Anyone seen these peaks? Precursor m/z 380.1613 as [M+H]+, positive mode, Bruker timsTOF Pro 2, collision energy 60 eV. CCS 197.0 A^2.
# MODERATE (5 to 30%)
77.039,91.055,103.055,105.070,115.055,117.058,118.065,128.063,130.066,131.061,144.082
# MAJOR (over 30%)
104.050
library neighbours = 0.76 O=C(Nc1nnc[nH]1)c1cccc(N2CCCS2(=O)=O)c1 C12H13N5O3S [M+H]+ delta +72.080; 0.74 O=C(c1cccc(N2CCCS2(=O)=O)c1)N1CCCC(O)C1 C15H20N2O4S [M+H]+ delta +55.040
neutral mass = 379.1532
candidate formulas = C21H21N3O4 (+2.2 ppm), C10H23F2N5O8 (+6.7 ppm), C14H26FN5O2S2 (+7.5 ppm), C13H28ClF2N3O3S (+8.5 ppm), C12H28F2N3O4PS (+9.0 ppm); 93 CHNOPSFCl formulas within 10 ppm
formula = C21H21N3O4
fragments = 104.050 C7H6N+, 91.055 C7H7+, 77.039 C6H5+
diagnostic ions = 91.055 = benzyl/tropylium, 77.039 = phenyl
smiles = CC1CN(C(=O)Cn2nc(-c3ccccc3)oc2=O)CC(c2ccccc2)O1
